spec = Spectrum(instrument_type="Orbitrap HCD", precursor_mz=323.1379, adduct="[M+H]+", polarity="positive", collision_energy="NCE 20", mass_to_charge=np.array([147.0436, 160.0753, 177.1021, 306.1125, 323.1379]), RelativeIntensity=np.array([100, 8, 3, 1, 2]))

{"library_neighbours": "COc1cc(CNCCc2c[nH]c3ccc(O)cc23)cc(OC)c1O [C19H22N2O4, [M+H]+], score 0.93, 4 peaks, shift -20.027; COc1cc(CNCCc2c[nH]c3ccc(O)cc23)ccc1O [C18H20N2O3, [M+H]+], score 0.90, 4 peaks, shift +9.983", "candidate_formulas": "C12H23FN4OS2 (+2.8 ppm), C17H20F2N2S (-2.8 ppm), C19H18N2O3 (-3.5 ppm); 24 CHNOPSFCl formulas within 5 ppm", "formula": "C19H18N2O3", "precursor_ion": "C19H19N2O3+", "fragments": "160.0753 C10H10NO+; 147.0436 C9H7O2+", "smiles": "O=C(C=Cc1ccc(O)cc1)NCCc1c[nH]c2ccc(O)cc12", "name": "N-(p-Coumaroyl) Serotonin", "main_genus": "Carthamus"}
